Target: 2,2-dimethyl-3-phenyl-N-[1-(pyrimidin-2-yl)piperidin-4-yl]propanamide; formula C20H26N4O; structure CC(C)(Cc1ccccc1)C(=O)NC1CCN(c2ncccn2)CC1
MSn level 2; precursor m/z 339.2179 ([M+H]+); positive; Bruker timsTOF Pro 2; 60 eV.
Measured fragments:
strong (>30%): 91.055 [C7H7+]
medium (5-30%): 108.056 [C5H6N3+] 134.072 [C7H8N3+] 105.071
weak (<5%): 79.030 [C4H3N2+] 162.103 [C9H12N3+]
CCS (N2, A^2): 175.8
